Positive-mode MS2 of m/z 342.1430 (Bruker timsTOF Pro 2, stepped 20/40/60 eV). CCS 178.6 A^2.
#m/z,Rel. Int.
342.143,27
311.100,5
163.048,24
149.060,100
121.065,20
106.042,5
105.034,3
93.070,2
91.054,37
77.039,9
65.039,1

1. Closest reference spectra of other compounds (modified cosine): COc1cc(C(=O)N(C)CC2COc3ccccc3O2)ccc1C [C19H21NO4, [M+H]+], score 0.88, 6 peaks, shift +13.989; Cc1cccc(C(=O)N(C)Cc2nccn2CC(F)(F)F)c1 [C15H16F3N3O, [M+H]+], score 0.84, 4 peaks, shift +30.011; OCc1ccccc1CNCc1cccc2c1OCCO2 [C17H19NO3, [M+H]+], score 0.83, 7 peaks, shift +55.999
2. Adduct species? [M+H]+
3. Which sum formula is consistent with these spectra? C16H18F3N3O2
4. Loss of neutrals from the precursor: CH5N (methylamine) to 311.100
5. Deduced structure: COc1cc(C(=O)N(C)Cc2nccn2CC(F)(F)F)ccc1C
